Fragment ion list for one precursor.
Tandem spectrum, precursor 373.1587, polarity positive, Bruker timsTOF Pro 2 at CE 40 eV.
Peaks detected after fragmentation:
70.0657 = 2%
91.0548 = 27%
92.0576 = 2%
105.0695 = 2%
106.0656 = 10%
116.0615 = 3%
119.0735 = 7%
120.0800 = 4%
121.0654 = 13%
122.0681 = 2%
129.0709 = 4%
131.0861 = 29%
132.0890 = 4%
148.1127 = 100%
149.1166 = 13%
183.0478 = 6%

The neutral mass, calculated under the [M+H]+ assumption, is 373.1587 - 1.0073 = 372.1514 Da.
Accurate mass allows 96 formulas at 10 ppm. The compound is C20H24N2O3S (+1.8 ppm, 10 rings plus double bonds).
Fragment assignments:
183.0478 C9H11O2S+, loss of C11H14N2O
148.1127 C10H14N+, loss of C10H11NO3S
131.0861 C10H11+, loss of C10H14N2O3S
129.0709 C10H9+, loss of C10H16N2O3S
119.0735 C8H9N+, loss of C12H16NO3S
116.0615 C9H8+, loss of C11H17N2O3S
91.0548 C7H7+, loss of C13H18N2O3S; benzyl/tropylium
Product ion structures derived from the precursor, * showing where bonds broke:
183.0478 *C(C)c1ccc(S(C)(=O)=O)cc1
148.1127 *NCC1(c2ccccc2)CC1
131.0861 *CC1(c2ccccc2)CC1
129.0709 *CC1(c2ccccc2)CC1
All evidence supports C20H24N2O3S with the connectivity CC(NC(=O)NCC1(c2ccccc2)CC1)c1ccc(S(C)(=O)=O)cc1.
